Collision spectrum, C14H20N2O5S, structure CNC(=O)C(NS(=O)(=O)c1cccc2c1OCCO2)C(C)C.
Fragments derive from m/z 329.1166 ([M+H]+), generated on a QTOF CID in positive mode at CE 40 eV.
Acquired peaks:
107.013:100[C6H3O2+] 135.045:99[C8H7O2+] 199.007:23[C8H7O4S+] 183.012:14[C8H7O3S+] 72.081:12[C4H10N+] 163.051:4 79.054:4[C6H7+] 77.039:2[C6H5+] 79.017:2[C5H3O+] 151.040:2
CCS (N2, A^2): 170.2
